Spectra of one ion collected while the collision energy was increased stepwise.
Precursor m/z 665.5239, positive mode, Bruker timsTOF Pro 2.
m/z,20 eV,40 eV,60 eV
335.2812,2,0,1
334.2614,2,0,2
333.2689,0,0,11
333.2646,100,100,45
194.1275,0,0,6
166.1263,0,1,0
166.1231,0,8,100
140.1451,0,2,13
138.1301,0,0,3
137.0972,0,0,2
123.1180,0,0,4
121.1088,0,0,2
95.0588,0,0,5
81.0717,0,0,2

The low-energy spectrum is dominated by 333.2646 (C19H33N4O+), the high-energy spectrum by 166.1231 (C10H16NO+).
Question: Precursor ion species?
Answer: [2M+H]+
Question: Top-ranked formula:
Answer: C19H32N4O
Question: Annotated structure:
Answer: CC(C)C(CNC(=O)N1CCC2(CCCCC2)C1)c1ccnn1C
